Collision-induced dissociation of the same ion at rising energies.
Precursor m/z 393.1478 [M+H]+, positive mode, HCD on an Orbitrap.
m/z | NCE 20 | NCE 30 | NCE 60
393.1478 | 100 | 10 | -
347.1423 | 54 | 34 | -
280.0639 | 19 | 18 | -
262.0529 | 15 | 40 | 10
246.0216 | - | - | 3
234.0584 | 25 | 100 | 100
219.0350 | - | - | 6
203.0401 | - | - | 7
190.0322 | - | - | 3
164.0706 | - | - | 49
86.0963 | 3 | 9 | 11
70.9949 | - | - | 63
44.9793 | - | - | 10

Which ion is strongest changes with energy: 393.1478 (C19H25N2O5S+) at the low end, 234.0584 (C12H12NO2S+) at the high end.
Which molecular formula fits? C19H24N2O5S
Write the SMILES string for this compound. COc1cccc(-c2nc(CC(=O)NC(CC(C)C)C(=O)O)cs2)c1OC
